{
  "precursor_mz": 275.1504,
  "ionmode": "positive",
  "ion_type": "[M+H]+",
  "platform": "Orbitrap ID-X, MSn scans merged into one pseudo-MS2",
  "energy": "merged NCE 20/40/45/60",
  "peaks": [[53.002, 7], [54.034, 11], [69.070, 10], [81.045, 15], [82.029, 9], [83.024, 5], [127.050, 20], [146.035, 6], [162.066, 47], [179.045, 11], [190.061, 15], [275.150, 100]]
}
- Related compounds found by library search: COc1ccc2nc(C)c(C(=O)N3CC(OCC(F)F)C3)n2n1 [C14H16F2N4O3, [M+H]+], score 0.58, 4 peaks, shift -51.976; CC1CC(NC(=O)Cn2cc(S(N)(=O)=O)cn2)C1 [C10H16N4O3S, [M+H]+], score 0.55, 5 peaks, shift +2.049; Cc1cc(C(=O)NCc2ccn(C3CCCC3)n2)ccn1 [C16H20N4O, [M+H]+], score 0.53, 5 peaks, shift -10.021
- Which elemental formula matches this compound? C14H18N4O2
- Annotate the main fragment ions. 190.061 C9H8N3O2+; 162.066 C8H8N3O+; 82.029 C4H4NO+; 69.070 C5H9+; 54.034 C3H4N+
- Tentative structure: COc1ccc2nc(C)c(C(=O)N3CCCCC3)n2n1
